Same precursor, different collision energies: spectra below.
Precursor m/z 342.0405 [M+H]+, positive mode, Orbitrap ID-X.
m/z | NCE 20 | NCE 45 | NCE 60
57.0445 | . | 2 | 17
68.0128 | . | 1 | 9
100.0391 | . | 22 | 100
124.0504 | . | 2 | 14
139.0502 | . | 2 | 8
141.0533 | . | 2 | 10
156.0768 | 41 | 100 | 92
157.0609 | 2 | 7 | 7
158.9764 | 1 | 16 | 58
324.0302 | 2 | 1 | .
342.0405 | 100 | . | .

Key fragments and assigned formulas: 158.9764 C7H5Cl2+; 156.0768 C6H10N3O2+; 124.0504 C5H6N3O+. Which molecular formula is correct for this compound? C14H13Cl2N3O3. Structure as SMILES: COc1cc(OC)nc(NC(=O)Cc2c(Cl)cccc2Cl)n1.
